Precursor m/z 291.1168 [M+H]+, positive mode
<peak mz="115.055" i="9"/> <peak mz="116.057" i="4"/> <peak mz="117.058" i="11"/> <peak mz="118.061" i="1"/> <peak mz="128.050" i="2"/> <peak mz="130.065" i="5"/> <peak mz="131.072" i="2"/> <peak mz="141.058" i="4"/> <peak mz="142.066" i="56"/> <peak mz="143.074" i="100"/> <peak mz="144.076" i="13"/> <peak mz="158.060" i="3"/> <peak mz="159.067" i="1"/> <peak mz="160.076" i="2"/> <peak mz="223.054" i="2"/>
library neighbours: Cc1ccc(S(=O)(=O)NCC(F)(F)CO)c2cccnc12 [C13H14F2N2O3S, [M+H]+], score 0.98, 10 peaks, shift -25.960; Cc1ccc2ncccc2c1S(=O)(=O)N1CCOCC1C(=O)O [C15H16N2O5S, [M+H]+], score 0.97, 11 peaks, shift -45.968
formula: C15H18N2O2S
precursor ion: C15H19N2O2S+
smiles: O=S(=O)(NC(C)C1CC1)c1ccc(C)c2ncccc12
instrument: Bruker timsTOF Pro 2
collision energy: 60 eV
ccs: 167.9
